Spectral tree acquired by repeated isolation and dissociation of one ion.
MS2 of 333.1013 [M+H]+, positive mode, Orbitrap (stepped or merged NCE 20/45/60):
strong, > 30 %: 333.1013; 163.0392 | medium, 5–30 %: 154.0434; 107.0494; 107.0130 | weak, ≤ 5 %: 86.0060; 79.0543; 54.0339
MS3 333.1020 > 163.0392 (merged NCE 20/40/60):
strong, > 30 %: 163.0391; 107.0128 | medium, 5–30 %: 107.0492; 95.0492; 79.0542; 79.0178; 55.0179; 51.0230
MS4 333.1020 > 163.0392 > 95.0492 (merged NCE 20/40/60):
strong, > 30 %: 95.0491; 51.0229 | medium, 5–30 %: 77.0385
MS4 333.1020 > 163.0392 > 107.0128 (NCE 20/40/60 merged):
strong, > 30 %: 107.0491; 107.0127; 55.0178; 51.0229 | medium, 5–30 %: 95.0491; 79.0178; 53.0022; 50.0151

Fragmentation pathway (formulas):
C15H17N4O3S+ -(C6H10N4S)-> C9H7O3+ -(C3O2)-> C6H7O+
C15H17N4O3S+ -(C6H10N4S)-> C9H7O3+ -(C3H4O)-> C6H3O2+
formula: C15H16N4O3S
smiles: Cc1nnc(N2CC(NC(=O)c3cccc4c3OCCO4)C2)s1
